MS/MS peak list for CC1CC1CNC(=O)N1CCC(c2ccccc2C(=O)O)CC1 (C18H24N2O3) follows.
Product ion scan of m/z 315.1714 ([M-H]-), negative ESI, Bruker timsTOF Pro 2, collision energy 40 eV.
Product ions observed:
+ (below 5%): 156.083 [C11H10N-], 160.114 [C11H14N-], 160.110, 161.118 | ++ (5-30%): 77.040 [C6H5-], 80.051 [C5H6N-], 131.086 [C10H11-], 110.060 [C6H8NO-] | +++ (above 30% of base peak): 158.098 [C11H12N-], 204.102 [C12H14NO2-]
